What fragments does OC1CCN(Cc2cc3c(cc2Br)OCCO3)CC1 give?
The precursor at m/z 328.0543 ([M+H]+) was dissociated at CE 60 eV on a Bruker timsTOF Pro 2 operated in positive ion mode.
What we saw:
75.0230 = 33.7
76.0309 = 36.6
91.0549 = 59.5
92.0623 = 47.2
102.0470 = 13.0
120.0574 = 23.0
122.0371 = 12.7
154.9495 = 51.6
182.9440 = 20.2
198.9748 = 19.6
200.9549 = 100.0
226.9705 = 57.0
